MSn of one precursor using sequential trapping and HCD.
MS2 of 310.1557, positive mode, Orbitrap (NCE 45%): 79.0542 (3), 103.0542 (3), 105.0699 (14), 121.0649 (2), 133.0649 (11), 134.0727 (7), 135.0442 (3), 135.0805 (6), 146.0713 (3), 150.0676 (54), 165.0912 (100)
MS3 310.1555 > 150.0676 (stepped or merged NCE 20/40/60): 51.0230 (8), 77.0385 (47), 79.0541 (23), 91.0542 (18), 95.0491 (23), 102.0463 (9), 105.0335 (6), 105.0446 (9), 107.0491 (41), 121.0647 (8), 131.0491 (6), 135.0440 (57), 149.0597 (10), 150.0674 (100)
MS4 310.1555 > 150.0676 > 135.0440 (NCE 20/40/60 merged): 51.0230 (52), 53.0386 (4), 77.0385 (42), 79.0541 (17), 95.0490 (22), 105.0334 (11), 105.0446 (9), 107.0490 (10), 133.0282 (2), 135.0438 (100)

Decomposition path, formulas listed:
C18H20N3O2+ -(C9H10N3)-> C9H10O2+ -(CH3)-> C8H7O2+
Question: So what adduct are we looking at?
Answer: [M+H]+
Question: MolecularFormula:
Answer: C18H19N3O2
Question: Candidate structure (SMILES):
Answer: COc1ccc(CCNc2cnc3ccccc3n2)cc1OC
